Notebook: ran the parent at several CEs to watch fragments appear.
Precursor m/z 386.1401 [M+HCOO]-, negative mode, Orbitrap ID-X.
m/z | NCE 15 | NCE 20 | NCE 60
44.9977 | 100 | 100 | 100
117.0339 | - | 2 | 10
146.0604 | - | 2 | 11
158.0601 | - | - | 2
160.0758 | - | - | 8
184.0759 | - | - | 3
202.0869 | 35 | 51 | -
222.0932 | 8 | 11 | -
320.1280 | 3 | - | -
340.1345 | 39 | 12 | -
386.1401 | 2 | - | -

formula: C20H20FNO3
smiles: CC(O)(CNC(=O)CCc1ccccc1F)c1cc2ccccc2o1
